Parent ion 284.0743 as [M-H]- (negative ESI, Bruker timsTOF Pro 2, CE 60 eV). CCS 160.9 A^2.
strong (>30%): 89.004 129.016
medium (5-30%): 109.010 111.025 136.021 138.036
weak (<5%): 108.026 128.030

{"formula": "C13H13F2NO4", "smiles": "O=C(COc1ccc(F)cc1F)NC1CC(C(=O)O)C1"}
